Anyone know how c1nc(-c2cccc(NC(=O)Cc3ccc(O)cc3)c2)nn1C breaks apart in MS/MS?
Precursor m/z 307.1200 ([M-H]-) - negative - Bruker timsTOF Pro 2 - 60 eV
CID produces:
strong (>30%): 131.049 158.060
medium (5-30%): 82.040 117.046 173.083
weak (<5%): 103.043 157.052
Collision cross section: 186.3
